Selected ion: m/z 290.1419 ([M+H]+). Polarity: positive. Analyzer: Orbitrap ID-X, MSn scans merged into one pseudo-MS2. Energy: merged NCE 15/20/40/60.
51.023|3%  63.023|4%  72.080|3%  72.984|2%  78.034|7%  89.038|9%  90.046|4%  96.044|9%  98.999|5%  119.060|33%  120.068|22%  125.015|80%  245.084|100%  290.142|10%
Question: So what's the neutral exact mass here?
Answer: 289.1346
Question: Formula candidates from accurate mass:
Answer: C16H20ClN3 (+0.2 ppm), C12H21FN3O2P (-3.2 ppm), C10H21F2NO6 (+3.2 ppm); 9 CHNOPSFCl formulas within 5 ppm
Question: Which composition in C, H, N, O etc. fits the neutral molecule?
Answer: C16H20ClN3
Question: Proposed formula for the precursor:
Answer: C16H21ClN3+
Question: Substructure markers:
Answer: 125.015 = chlorobenzyl
Question: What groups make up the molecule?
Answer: tertiary amine; benzene ring; pyridine; aryl chloride
Question: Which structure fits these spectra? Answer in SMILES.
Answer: CN(C)CCN(Cc1ccc(Cl)cc1)c1ccccn1
Question: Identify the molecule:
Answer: Chloropyramine
